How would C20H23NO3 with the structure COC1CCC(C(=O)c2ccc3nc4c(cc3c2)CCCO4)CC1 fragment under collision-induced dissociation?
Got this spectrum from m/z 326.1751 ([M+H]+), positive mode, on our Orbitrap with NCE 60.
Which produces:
71.049 | 12 <C4H7O+>; 79.054 | 6 <C6H7+>; 81.070 | 30 <C6H9+>; 130.065 | 7 <C9H8N+>; 157.052 | 50 <C10H7NO+>; 158.060 | 12 <C10H8NO+>; 166.065 | 5 <C12H8N+>; 167.073 | 9 <C12H9N+>; 168.081 | 4 <C12H10N+>; 184.076 | 6 <C12H10NO+>; 185.047 | 66 <C11H7NO2+>; 185.084 | 8 <C12H11NO+>; 186.055 | 100 <C11H8NO2+>; 194.060 | 11 <C13H8NO+>; 212.071 | 16 <C13H10NO2+>; 222.092 | 3 <C15H12NO+>; 240.102 | 4 <C15H14NO2+>; 266.118 | 5 <C17H16NO2+>; 298.144 | 28 <C18H20NO3+>; 326.175 | 20 <C20H24NO3+>
